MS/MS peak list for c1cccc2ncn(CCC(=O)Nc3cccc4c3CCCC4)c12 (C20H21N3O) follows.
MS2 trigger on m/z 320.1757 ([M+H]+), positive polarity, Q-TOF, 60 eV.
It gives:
medium (5-30%): m/z 106.066 [C7H8N+] 117.059 [C8H7N+] 118.065 [C8H8N+] 132.081 [C9H10N+] 144.082 [C10H10N+] 145.088 [C10H11N+]
tall (>30%): m/z 91.055 [C7H7+] 119.062 [C7H7N2+] 128.061 129.070 [C10H9+] 130.066 [C9H8N+] 131.073 [C9H9N+] 132.047 146.097 [C10H12N+] 156.082 [C11H10N+]
Collision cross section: 180.9
